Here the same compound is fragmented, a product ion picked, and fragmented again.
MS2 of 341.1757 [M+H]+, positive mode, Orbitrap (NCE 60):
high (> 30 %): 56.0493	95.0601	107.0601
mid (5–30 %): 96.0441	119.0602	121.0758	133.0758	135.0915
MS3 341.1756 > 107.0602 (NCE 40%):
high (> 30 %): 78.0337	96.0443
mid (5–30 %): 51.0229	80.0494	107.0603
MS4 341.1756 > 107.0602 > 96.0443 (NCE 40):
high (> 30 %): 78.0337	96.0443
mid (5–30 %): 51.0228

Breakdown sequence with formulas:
C22H21N4+ -(C16H14N2)-> C6H7N2+
Formula: C22H20N4
Report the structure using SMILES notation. c1ccc(N2CCN(N=C3c4ccccc4-c4ccccc43)CC2)nc1
